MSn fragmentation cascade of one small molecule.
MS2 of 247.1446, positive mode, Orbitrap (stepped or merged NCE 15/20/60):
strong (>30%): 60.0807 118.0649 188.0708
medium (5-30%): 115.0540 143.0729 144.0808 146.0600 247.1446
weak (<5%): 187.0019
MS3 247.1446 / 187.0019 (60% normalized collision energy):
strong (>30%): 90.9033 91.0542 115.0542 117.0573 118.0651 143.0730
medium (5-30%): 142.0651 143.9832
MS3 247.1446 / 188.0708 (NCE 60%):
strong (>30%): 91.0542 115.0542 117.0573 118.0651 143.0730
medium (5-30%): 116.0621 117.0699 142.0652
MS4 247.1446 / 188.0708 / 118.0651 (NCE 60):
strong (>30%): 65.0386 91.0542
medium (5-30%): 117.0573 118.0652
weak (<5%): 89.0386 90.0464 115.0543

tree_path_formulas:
C14H19N2O2+, minus C3H9N gives C11H10NO2+, minus C3H2O2 gives C8H8N+
Q: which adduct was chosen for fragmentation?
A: [M]+
Q: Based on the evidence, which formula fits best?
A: C14H19N2O2+
Q: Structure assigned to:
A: Hypaphorine
Q: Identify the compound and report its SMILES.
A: C[N+](C)(C)C(Cc1c[nH]c2ccccc12)C(=O)O
Q: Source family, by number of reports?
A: Fabaceae
